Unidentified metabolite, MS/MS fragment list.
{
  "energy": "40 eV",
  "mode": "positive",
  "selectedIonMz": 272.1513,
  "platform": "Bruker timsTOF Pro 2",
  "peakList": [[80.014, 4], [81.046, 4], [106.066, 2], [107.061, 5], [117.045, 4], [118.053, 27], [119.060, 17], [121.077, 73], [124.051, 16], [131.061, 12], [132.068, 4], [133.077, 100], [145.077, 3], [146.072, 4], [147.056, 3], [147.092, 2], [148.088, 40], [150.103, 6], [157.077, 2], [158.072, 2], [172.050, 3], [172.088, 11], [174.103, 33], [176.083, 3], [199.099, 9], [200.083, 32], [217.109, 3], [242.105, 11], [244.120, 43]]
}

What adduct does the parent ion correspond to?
[M+H]+
Neutral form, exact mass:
271.1433
Composition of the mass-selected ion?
C14H18N5O+
From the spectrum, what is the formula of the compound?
C14H17N5O
Double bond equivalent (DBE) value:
9
2D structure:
CCOc1cc(N2CCC(c3ncccn3)C2)ncn1
Compound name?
4-ethoxy-6-[3-(pyrimidin-2-yl)pyrrolidin-1-yl]pyrimidine
